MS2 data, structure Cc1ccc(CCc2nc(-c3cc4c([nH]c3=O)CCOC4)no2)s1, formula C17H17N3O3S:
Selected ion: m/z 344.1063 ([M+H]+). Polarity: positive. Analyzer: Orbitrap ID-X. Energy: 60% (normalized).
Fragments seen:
111.026 = 1.000 C6H7S+; 162.066 = 0.885 C8H8N3O+; 192.076 = 0.168 C9H10N3O2+; 67.054 = 0.042; 92.049 = 0.036 C6H6N+; 95.049 = 0.029; 119.060 = 0.027
